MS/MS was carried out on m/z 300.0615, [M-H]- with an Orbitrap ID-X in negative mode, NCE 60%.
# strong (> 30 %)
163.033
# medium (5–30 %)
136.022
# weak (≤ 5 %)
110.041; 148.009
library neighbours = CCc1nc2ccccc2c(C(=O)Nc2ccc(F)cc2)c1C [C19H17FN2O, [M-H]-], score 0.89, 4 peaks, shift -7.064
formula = C15H12FN3OS
smiles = Cc1ccc2nc(NC(=O)Nc3ccc(F)cc3)sc2c1
